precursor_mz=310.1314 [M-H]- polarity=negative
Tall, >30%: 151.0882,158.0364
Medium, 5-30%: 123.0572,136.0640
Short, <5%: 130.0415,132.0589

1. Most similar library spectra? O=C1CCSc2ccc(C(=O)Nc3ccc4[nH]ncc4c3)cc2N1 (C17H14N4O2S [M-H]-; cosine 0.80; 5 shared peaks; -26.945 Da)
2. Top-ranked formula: C16H17N5O2
3. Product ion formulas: 158.0364 C8H4N3O-; 151.0882 C8H11N2O-; 123.0572 C6H7N2O-
4. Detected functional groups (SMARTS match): amide; benzene ring; pyrazole
5. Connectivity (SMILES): CCc1n[nH]c(=O)c(C(=O)Nc2ccc3[nH]ncc3c2)c1CC
6. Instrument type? Bruker timsTOF Pro 2
7. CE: 40 eV
8. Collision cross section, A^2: 178.7
